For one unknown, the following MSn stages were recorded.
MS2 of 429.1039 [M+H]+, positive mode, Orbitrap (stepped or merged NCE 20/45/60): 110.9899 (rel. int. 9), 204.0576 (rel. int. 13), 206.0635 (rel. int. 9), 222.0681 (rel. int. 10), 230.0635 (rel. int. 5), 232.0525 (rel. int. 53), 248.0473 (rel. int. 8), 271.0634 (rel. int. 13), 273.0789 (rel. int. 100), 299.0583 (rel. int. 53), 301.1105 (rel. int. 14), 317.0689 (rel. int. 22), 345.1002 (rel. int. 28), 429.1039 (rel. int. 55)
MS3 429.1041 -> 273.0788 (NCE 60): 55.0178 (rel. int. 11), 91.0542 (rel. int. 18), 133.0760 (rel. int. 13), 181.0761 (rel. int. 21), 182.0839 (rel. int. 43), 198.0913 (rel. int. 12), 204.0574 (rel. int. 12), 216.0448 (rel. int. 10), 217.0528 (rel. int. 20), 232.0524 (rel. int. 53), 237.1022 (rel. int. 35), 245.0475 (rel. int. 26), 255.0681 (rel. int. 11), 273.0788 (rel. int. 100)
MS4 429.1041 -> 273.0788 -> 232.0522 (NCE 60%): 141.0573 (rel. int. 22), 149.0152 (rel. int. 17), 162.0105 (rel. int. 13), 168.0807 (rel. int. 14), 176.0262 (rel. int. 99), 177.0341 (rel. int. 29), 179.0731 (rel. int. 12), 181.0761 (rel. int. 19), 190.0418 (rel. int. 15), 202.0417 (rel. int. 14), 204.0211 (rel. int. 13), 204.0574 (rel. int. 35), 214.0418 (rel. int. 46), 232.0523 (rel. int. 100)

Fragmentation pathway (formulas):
C22H22ClN2O3S+ -(C7H8O2S)-> C15H14ClN2O+ -(C2H3N)-> C13H11ClNO+
Q: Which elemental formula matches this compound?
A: C22H21ClN2O3S
Q: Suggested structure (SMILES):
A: CCOC(=O)C1=C(N)N(c2ccc(Cl)cc2)C2=C(C(=O)CCC2)C1c1cccs1
